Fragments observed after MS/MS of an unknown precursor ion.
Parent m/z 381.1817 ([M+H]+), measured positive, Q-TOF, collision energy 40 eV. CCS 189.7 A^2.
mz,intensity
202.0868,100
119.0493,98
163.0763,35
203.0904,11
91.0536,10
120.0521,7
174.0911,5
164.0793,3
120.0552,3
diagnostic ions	91.0536 = benzyl/tropylium
formula	C22H24N2O4
rdbe	12
smiles	O=C(NCCc1ccc2c(c1)OCCO2)c1cccc(CN2CCCC2=O)c1
